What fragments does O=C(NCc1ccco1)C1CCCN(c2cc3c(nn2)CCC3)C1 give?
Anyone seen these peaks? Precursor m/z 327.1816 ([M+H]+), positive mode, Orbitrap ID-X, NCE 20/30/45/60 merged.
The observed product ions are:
|Peak m/z|RA|label|
|---|---|---|
|230.129|999|C13H16N3O+|
|327.182|610|C18H23N4O2+|
|137.071|273|C7H9N2O+|
|81.033|270|C5H5O+|
|202.134|84|C12H16N3+|
|94.065|66|C6H8N+|
|67.054|55|C5H7+|
|53.038|52|C4H5+|
|174.102|26|C10H12N3+|
|212.118|25|C13H14N3+|
|42.034|23|C2H4N+|
